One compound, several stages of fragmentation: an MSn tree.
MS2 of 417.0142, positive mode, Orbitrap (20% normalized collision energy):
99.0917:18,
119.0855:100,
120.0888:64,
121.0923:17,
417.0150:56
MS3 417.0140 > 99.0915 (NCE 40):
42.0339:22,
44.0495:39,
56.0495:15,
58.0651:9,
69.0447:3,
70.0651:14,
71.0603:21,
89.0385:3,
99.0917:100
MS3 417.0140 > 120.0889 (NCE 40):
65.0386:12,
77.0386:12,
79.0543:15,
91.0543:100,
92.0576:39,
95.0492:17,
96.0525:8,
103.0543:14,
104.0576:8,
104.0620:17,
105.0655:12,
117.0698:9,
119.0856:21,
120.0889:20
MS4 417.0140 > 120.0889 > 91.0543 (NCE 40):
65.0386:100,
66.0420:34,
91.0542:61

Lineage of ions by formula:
C15H18IN2O2S+ -(C10H7IO2S)-> C5H11N2+
adduct	[M+H]+
formula	C15H17IN2O2S
class	Benzenoids > Naphthalenes > Naphthalene sulfonic acids and derivatives
name	ML-7
smiles	O=S(=O)(c1cccc2c(I)cccc12)N1CCCNCC1
